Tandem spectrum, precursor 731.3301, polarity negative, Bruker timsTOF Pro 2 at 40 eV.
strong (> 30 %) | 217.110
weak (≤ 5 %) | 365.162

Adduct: [2M-H]-
Formula: C20H22N4O3
Precursor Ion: C40H43N8O6-
Fragments: 365.162 C20H21N4O3-, 217.110 C11H13N4O-
Smiles: Cc1nc2c(cnn2C(C)C)cc1C(=O)NCC(C(=O)O)c1ccccc1
Name: 3-{[6-methyl-1-(propan-2-yl)-1H-pyrazolo[3,4-b]pyridin-5-yl]formamido}-2-phenylpropanoic acid
